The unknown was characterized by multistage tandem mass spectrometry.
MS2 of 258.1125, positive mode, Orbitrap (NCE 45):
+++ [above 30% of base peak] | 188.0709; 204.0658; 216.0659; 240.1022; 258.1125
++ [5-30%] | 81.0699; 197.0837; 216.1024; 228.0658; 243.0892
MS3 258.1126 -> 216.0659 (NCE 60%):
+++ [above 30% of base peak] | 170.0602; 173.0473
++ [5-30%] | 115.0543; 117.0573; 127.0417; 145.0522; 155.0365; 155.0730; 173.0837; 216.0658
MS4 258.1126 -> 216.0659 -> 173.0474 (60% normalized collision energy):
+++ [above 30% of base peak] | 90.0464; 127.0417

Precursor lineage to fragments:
C15H16NO3+ -(C3H6)-> C12H10NO3+ -(C2H3O)-> C10H7NO2+
adduct	[M+H]+
formula	C15H15NO3
smiles	COc1ccc2[nH]c(=O)c3c(c2c1)OC(C)(C)C=C3
name	Haplamine
